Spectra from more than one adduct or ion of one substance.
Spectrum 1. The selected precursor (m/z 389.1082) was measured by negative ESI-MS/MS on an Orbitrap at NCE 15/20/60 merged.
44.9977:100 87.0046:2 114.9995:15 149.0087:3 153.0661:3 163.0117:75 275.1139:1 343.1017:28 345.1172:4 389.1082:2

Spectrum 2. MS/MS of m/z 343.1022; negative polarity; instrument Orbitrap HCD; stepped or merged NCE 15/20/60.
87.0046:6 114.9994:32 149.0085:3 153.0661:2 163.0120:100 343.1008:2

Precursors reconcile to 344.1100 from 389.1082 as [M+HCOO]-, 344.1095 from 343.1022 as [M-H]-.
FORMULA: C14H15F3N4O3
FRAGMENTS: from the [M-H]- precursor, 163.0120 C5H2F3N2O-
SMILES: Cc1noc(C)c1CC(=O)NCCn1nc(C(F)(F)F)ccc1=O
